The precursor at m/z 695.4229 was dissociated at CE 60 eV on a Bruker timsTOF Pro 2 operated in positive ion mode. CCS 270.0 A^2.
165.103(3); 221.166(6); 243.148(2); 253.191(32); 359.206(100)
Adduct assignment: [2M+Na]+
Predicted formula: C17H28N4O3
Formula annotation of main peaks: 359.206 C17H28N4NaO3+, 253.191 C14H25N2O2+, 221.166 C13H21N2O+
Enter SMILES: COC1CC(c2nnc(C)o2)N(CC(=O)NCC2CCCCC2)C1
Assigned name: N-(cyclohexylmethyl)-2-[(2R,4S)-4-methoxy-2-(5-methyl-1,3,4-oxadiazol-2-yl)pyrrolidin-1-yl]acetamide
